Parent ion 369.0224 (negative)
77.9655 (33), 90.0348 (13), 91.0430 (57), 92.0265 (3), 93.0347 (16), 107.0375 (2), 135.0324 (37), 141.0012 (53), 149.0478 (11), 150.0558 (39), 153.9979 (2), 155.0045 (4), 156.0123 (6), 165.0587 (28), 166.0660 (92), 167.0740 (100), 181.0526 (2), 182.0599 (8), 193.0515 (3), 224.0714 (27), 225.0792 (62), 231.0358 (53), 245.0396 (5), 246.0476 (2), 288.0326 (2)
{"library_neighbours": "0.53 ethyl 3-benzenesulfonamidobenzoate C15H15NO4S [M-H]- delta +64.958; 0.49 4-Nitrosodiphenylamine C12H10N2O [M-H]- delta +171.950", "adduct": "[M-H]-", "neutral_mass": "370.0293", "candidate_formulas": "C25H7ClN2 (-0.3 ppm), C14H14N2O6S2 (+0.9 ppm), C8H12F5N4O3PS (+2.4 ppm), C11H16ClN2O8P (-9.7 ppm); 196 CHNOPSFCl formulas within 10 ppm", "formula": "C14H14N2O6S2", "smiles": "c1(S(=O)(=O)Nc2cccc(C(=O)OC)c2)ccc(S(N)(=O)=O)cc1", "instrument": "Bruker timsTOF Pro 2", "collision_energy": "60 eV", "ccs": "182.2"}
